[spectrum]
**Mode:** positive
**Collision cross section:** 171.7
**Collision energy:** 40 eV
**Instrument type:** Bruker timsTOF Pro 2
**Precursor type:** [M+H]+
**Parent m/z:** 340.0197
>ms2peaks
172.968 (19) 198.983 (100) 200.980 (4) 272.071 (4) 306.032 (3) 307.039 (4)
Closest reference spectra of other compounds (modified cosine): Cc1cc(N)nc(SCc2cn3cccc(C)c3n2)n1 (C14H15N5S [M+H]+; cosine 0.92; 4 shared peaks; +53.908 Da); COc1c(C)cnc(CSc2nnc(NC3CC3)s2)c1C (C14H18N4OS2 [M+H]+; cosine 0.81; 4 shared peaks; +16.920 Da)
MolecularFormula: C13H11Cl2N5S
Give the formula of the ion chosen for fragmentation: C13H12Cl2N5S+
Interpreted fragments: 198.983 C8H5Cl2N2+
Structural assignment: Cc1cc(N)nc(SCc2cn3cc(Cl)cc(Cl)c3n2)n1
Name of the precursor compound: 2-[({6,8-dichloroimidazo[1,2-a]pyridin-2-yl}methyl)sulfanyl]-6-methylpyrimidin-4-amine
